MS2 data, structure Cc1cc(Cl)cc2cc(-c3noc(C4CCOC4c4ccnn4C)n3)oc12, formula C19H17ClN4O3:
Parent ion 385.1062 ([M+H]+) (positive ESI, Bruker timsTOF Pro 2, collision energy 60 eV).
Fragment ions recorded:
205.0168: 100 "C10H6ClN2O+", 95.0610: 99 "C5H7N2+", 123.0558: 97 "C6H7N2O+", 109.0764: 43 "C6H9N2+", 96.0449: 36 "C5H6NO+", 142.0533: 21, 121.0764: 21 "C7H9N2+", 80.0500: 18 "C5H6N+", 107.0610: 17 "C6H7N2+", 109.0401: 16 "C5H5N2O+", 108.0447: 16 "C6H6NO+", 125.0159: 15 "C7H6Cl+", 150.0109: 14, 95.0368: 13, 153.0109: 13 "C8H6ClO+", 69.0344: 12 "C4H5O+", 83.0612: 12 "C4H7N2+"
Collision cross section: 199.3
